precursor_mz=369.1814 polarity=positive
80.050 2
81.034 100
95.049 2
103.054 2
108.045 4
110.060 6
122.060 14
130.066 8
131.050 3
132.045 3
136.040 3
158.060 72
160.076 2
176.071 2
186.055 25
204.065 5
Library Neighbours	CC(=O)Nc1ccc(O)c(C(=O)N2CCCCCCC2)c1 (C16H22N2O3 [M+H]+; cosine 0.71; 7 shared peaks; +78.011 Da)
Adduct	[M+H]+
Formula	C21H24N2O4
Precursor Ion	C21H25N2O4+
Fragments	186.055 C11H8NO2+, 158.060 C10H8NO+, 81.034 C5H5O+
Rdbe	11
Smiles	O=C(Nc1ccccc1OC1CCCC1)C1CC(=O)N(Cc2ccco2)C1
Instrument	Bruker timsTOF Pro 2
Collision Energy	60 eV
Ccs	195.2
